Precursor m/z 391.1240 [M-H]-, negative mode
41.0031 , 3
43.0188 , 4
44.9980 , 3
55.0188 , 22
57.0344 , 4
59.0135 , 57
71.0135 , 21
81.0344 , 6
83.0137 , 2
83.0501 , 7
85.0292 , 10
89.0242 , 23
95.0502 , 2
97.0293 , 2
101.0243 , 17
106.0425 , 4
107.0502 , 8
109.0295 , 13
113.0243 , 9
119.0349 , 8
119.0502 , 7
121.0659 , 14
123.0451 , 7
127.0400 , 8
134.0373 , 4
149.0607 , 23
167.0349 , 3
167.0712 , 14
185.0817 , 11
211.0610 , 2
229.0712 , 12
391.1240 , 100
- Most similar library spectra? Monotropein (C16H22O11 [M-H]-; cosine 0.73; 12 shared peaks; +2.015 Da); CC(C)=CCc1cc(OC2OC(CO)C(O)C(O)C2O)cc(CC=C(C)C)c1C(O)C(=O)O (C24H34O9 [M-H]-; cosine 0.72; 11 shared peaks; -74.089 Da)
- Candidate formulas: C12H22FN8O2PS (+1.2 ppm), C16H24O11 (-1.5 ppm), C12H20F4N4O6 (-1.6 ppm), C26H17FN2O (-3.1 ppm); 76 CHNOPSFCl formulas within 5 ppm
- Predicted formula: C16H24O11
- Key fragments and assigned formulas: 149.0607 C9H9O2-; 89.0242 C3H5O3-; 59.0135 C2H3O2-
- Sum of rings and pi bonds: 5
- Pathway, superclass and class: Terpenoids > Monoterpenoids > Iridoids monoterpenoids
- Write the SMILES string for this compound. CC1(O)CC(O)C2C(C(=O)O)=COC(OC3OC(CO)C(O)C(O)C3O)C21
- What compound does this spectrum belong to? Shanzhiside
- What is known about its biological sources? Gardenia jasminoides, Barleria lupulina, Phlomoides hamosa, Castilleja integra and others
- Instrument: Orbitrap ID-X, MSn scans merged into one pseudo-MS2
- Which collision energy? stepped or merged NCE 20/40/45/60
